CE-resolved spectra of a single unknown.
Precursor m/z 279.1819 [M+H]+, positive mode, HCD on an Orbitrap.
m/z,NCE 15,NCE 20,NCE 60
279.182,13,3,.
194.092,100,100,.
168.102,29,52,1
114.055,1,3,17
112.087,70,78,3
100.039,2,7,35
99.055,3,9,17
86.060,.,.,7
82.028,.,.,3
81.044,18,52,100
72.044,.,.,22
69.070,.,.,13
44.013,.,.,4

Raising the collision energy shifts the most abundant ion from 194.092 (C9H12N3O2+) to 81.044 (C4H5N2+).
Fragments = 194.092 C9H12N3O2+, 168.102 C9H14NO2+, 114.055 C5H8NO2+, 112.087 C5H10N3+, 100.039 C4H6NO2+, 99.055 C4H7N2O+, 81.044 C4H5N2+, 72.044 C3H6NO+
Formula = C14H22N4O2
Smiles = CN(Cc1ccn[nH]1)C(=O)CCC(=O)NC1CCCC1
